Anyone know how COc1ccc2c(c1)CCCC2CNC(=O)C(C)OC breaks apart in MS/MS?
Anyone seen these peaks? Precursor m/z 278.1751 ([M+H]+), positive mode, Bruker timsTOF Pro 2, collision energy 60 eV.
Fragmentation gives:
77.0393; 21 (C6H5+) | 91.0549; 62 (C7H7+) | 103.0547; 63 (C8H7+) | 105.0705; 16 (C8H9+) | 107.0496; 9 (C7H7O+) |
115.0549; 55 (C9H7+) | 117.0704; 65 (C9H9+) | 121.0652; 58 (C8H9O+) | 127.0546; 17 (C10H7+) | 128.0625; 40 (C10H8+) |
129.0702; 44 (C10H9+) | 131.0497; 91 (C9H7O+) | 135.0813; 10 (C9H11O+) | 144.0574; 15 (C10H8O+) | 145.0653; 100 (C10H9O+) |
146.0729; 59 (C10H10O+) | 147.0803; 14 (C10H11O+) | 158.0731; 13 (C11H10O+) | 159.0811; 26 (C11H11O+) | 160.0889; 47 (C11H12O+)
